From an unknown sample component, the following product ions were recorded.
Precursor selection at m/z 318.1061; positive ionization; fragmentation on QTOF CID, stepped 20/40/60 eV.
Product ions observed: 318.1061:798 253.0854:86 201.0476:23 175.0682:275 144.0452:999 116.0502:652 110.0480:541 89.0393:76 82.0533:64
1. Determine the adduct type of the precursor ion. [M+H]+
2. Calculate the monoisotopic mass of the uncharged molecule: 317.0976
3. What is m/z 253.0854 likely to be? C14H11N3O2+
4. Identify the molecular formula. C16H13F2N3O2
5. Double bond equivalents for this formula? 11
6. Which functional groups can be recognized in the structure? amide; benzene ring; pyridine; indole
7. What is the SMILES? O=C(Nc1cccnc1OCC(F)F)c1cccc2cc[nH]c12
